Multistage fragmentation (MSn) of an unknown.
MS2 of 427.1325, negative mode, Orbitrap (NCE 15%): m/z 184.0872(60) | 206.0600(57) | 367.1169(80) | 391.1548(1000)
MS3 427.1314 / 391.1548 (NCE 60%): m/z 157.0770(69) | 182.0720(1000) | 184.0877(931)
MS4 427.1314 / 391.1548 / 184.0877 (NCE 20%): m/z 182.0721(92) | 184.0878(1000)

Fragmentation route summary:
C25H20ClN4O-, minus ClH gives C25H19N4O-, minus C14H9NO gives C11H10N3-
ADDUCT	[M+Cl]-
FORMULA	C25H20N4O
CLASS	Benzenoids / Fluorenes
NAME	TrkA-IN-1
SMILES	Cc1ncc(NC(=O)NC2c3ccccc3-c3ccccc32)c(-c2ccccc2)n1
